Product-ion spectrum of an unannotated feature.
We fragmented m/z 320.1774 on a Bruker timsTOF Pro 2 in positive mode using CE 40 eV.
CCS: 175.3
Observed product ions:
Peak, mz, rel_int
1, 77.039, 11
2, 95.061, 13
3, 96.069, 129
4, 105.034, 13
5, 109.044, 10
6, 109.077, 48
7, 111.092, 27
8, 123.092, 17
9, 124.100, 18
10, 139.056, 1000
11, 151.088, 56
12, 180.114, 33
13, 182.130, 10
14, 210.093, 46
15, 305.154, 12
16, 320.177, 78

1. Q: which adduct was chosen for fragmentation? [M+H]+
2. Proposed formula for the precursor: C17H23FN3O2+
3. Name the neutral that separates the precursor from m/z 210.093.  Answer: C6H10N2
4. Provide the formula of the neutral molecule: C17H22FN3O2
5. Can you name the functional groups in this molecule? amide, methoxy, benzene ring, imidazole, aryl fluoride
6. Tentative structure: COc1ccc(CN(C)C(=O)Cn2ccnc2C(C)C)cc1F
